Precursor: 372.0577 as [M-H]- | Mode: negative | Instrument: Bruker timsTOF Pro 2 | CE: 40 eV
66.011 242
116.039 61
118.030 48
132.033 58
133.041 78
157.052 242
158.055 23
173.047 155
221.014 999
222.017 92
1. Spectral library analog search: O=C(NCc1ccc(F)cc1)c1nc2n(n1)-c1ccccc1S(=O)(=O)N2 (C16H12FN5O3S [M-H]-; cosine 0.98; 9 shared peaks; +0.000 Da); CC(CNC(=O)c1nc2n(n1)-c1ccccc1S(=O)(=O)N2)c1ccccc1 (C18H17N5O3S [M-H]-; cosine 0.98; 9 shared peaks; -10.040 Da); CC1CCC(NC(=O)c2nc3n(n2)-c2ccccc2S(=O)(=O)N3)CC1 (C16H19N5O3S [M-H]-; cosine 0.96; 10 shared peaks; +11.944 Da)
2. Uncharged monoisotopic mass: 373.0645
3. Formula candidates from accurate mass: C18H16ClN3O2S (-0.5 ppm), C14H15NO11 (+1.2 ppm), C16H12FN5O3S (+1.3 ppm), C7H19Cl2F2N7O2S (-4.4 ppm), C16H12F5N3S (-6.0 ppm); 148 CHNOPSFCl formulas within 10 ppm
4. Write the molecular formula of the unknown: C16H12FN5O3S
5. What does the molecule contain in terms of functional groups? amide, sulfonamide, benzene ring, aryl fluoride
6. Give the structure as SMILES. O=C(NCc1ccccc1F)c1nc2n(n1)-c1ccccc1S(=O)(=O)N2
